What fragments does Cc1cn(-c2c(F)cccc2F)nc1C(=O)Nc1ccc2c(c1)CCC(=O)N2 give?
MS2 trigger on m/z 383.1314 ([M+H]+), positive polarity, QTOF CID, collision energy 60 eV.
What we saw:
100.018	38	C7H2N+
113.021	39	C6H3F2+
116.050	21	C8H6N+
117.057	28
118.065	37	C8H8N+
120.025	146
126.034	31	C9H4N+
140.031	789
146.041	87
147.056	132	C8H7N2O+
148.032	98
153.044	157	C10H5N2+
164.031	56	C9H4F2N+
166.047	169
171.056	74	C10H7N2O+
173.052	287
176.031	31	C10H4F2N+
189.066	126	C10H9N2O2+
193.058	53	C10H7F2N2+
221.053	999	C11H7F2N2O+
CCS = 198.1
